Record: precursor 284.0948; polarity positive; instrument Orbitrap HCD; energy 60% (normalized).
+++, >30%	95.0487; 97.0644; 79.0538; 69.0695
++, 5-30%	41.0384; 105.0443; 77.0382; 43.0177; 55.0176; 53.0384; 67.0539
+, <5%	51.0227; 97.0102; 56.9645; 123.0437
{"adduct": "[M+H]+", "candidate_formulas": "C13H17NO4S (-1.1 ppm), C11H11F2N5O2 (-2.0 ppm), C14H18FNS2 (+3.7 ppm); 12 CHNOPSFCl formulas within 5 ppm", "formula": "C13H17NO4S", "diagnostic_ions": "77.0382 = phenyl", "smiles": "COc1ccccc1S(=O)(=O)NC(=O)C1CC1(C)C"}
